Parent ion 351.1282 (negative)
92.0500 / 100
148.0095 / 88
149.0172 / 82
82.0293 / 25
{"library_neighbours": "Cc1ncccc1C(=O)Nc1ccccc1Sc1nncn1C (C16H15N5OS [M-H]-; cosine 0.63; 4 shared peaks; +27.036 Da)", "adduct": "[M-H]-", "candidate_formulas": "C11H16N10O4 (-0.3 ppm), C11H21F5N4OS (-0.4 ppm), C19H20N4OS (-0.9 ppm), C19H26ClO2P (-1.2 ppm), C10H20F4N4O5 (-4.3 ppm); 39 CHNOPSFCl formulas within 5 ppm", "formula": "C19H20N4OS", "smiles": "C1CN(CC(=O)Nc2ccccc2)CCN1c1nc2ccccc2s1", "instrument": "Orbitrap ID-X", "collision_energy": "NCE 60"}
